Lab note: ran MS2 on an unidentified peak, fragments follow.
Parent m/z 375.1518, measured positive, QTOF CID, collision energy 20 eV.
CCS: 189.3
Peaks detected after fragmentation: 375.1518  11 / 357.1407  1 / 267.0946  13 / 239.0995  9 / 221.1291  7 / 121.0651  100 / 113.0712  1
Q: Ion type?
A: [M+H]+
Q: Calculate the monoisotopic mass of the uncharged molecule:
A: 374.1442
Q: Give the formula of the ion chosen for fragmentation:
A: C20H21F2N2O3+
Q: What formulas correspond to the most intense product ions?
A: 267.0946 C13H13F2N2O2+; 239.0995 C12H13F2N2O+; 121.0651 C8H9O+
Q: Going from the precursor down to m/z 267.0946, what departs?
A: C7H8O
Q: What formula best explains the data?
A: C20H20F2N2O3
Q: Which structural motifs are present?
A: amide, lactam, methoxy, benzene ring, aryl fluoride
Q: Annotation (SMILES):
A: COc1ccc(CN2CCC(NC(=O)Cc3cccc(F)c3F)C2=O)cc1
